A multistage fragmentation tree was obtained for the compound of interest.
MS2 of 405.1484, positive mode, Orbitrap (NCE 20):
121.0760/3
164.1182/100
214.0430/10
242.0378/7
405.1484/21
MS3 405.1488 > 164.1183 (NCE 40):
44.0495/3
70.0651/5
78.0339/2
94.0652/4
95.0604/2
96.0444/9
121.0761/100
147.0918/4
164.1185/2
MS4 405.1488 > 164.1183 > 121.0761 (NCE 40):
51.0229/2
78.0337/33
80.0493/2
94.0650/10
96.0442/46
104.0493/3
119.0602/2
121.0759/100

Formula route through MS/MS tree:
C20H23ClFN4O2+ -(C11H9ClFNO2)-> C9H14N3+ -(C2H5N)-> C7H9N2+
Adduct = [M+H]+
Formula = C20H22ClFN4O2
Smiles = CC(NC(=O)Cc1c(F)cccc1Cl)C(=O)N1CCN(c2ccccn2)CC1
Name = 2-(2-CHLORO-6-FLUOROPHENYL)-N-{1-OXO-1-[4-(PYRIDIN-2-YL)PIPERAZIN-1-YL]PROPAN-2-YL}ACETAMIDE
